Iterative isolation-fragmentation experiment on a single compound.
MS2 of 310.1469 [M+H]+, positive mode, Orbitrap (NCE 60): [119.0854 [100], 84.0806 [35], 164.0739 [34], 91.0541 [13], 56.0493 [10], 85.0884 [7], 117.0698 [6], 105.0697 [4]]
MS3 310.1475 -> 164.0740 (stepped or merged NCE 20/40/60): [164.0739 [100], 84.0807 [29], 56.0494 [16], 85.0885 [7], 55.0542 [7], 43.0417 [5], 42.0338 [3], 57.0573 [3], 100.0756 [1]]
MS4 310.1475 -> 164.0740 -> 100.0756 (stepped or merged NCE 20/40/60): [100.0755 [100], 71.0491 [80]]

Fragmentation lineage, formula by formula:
C16H24NO3S+ -(C10H10O)-> C6H14NO2S+ -(CH4OS)-> C5H10NO+
formula: C16H23NO3S
smiles: CCc1cccc(CC(=O)N2CCC(CS(C)(=O)=O)C2)c1
